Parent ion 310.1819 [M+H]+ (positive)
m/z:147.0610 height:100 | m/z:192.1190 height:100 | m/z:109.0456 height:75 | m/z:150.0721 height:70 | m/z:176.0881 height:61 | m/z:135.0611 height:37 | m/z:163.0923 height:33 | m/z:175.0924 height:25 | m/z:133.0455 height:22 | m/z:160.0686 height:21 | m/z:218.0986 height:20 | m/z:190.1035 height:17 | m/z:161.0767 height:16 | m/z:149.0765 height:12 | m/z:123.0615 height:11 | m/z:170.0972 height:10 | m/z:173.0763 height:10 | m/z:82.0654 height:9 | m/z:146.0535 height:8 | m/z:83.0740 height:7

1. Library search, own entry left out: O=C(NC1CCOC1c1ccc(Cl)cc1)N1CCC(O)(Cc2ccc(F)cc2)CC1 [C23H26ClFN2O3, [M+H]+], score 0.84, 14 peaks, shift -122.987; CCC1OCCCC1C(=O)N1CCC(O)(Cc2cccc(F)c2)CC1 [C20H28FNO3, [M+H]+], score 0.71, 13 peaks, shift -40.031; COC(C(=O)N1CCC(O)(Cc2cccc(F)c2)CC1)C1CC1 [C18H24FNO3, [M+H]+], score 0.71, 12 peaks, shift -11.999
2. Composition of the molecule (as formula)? C17H24FNO3
3. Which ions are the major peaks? 192.1190 C12H15FN+, 176.0881 C11H11FN+, 150.0721 C9H9FN+, 147.0610 C10H8F+, 109.0456 C7H6F+
4. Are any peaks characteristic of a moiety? 109.0456 = fluorobenzyl
5. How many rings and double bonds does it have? 6
6. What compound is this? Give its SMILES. CC(C)C(O)C(=O)N1CCC(O)(Cc2ccccc2F)CC1
7. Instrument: Bruker timsTOF Pro 2
8. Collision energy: 40 eV
9. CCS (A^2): 173.4
